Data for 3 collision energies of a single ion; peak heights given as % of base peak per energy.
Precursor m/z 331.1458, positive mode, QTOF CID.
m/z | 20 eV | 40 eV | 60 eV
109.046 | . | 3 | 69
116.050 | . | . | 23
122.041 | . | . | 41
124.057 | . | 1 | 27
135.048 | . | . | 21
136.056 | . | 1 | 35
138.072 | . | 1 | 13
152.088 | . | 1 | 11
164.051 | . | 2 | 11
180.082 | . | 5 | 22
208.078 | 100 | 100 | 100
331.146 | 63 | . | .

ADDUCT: [M+H]+
FORMULA: C18H19FN2O3
SMILES: Cc1ccc(O)c(NC(=O)c2ccc(N3CCOCC3)c(F)c2)c1
